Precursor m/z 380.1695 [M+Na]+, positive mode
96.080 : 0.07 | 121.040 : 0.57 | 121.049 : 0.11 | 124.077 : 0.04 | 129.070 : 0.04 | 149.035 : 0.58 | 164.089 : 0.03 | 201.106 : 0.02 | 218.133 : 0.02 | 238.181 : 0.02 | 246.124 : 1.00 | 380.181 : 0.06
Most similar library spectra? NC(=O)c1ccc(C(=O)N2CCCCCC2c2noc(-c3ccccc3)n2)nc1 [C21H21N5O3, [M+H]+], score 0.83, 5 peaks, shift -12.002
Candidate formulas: C10H25ClFN9O2 (-0.3 ppm), C18H23N5O3 (+0.5 ppm), C16H25F2N5S (+1.1 ppm), C15H27ClF3N3O (+2.3 ppm), C11H28FN7OS2 (+6.2 ppm); 45 CHNOPSFCl formulas within 10 ppm
Formula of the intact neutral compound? C18H23N5O3
Annotated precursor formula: C18H23N5NaO3+
Degrees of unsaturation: 10
Groups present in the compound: amide; pyridine
Structure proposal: CC(C)c1nc(C2CCCCCN2C(=O)c2ccc(C(N)=O)cn2)no1
Which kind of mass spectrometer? Bruker timsTOF Pro 2
Which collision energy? 40 eV
Collision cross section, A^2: 197.8
